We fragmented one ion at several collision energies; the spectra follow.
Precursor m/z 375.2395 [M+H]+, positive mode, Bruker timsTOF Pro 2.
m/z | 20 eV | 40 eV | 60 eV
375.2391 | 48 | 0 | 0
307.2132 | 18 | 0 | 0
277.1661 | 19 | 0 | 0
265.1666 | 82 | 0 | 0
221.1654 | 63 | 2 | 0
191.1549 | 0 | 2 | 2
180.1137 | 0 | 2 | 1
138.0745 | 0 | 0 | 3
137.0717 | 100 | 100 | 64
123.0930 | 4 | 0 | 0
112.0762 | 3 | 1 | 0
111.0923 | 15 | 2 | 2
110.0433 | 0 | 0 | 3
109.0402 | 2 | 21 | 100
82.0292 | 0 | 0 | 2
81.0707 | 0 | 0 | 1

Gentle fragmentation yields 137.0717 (C7H9N2O+) as the main ion, while stronger fragmentation makes 109.0402 (C5H5N2O+) the main ion.
fragments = 307.2132 C16H27N4O2+; 277.1661 C14H21N4O2+; 265.1666 C13H21N4O2+; 221.1654 C13H21N2O+; 137.0717 C7H9N2O+; 111.0923 C6H11N2+; 109.0402 C5H5N2O+
formula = C20H30N4O3
smiles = CCn1ncc(C(=O)N2CCN(C(=O)C3CC3)C3(CCOCC3)CC2)c1C
